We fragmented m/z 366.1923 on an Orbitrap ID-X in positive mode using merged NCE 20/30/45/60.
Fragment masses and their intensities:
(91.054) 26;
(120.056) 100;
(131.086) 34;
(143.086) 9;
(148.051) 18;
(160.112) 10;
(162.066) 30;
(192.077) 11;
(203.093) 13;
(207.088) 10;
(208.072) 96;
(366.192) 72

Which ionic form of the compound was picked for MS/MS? [M+H]+. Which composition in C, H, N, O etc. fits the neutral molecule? C20H23N5O2. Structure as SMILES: Cc1oc(-c2cnn(C)c2)nc1C(=O)N1CC(CN)C(c2ccccc2)C1.
